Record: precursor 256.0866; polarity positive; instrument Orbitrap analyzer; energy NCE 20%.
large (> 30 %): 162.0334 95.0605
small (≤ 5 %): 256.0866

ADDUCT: [M+H]+
FORMULA: C9H13N5O2S
FRAGMENTS: 162.0334 C4H8N3O2S+, 95.0605 C5H7N2+
SMILES: Cc1[nH]ncc1CNS(=O)(=O)c1cn(C)cn1
